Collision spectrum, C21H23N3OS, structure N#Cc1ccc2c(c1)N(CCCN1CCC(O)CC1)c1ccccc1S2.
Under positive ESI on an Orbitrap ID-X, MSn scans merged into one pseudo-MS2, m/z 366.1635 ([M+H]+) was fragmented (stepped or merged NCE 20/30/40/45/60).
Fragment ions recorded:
44.049:0.32 = C2H6N+
53.039:0.12 = C4H5+
98.096:0.16 = C6H12N+
114.091:0.66 = C6H12NO+
142.122:1.00 = C8H16NO+
205.076:0.22 = C14H9N2+
237.048:0.21 = C14H9N2S+
366.163:0.39 = C21H24N3OS+
